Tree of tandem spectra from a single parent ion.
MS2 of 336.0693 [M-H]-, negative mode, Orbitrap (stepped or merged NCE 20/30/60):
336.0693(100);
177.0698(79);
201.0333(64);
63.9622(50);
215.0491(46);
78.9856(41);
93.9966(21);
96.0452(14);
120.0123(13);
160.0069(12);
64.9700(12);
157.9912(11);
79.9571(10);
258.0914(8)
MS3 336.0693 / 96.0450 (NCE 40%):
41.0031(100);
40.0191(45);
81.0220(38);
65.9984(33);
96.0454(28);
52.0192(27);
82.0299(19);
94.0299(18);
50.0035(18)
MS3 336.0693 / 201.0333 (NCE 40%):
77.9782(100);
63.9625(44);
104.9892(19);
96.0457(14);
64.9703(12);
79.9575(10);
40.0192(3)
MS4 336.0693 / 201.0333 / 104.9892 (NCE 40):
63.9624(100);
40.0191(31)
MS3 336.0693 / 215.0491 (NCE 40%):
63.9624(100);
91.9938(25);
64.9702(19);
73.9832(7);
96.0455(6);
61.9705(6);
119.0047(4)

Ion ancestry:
C11H18N3O5S2-, minus C6H12N2O4S2 gives C5H6NO-
C11H18N3O5S2-, minus C4H9NO2S gives C7H9N2O3S-, minus C5H6NO gives C2H3NO2S-
C11H18N3O5S2-, minus C3H7NO2S gives C8H11N2O3S-
FORMULA	C11H19N3O5S2
SMILES	Cc1cc(CS(=O)(=O)N2CCN(S(C)(=O)=O)C(C)C2)on1
